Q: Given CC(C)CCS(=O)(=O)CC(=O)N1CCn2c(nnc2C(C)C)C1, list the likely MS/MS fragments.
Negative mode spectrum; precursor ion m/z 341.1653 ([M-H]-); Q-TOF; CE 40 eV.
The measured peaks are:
+++ (above 30% of base peak): 175.044, 165.115, 149.064, 123.080, 78.987
++ (5-30%): 103.957, 63.962
+ (below 5%): 163.100, 135.047
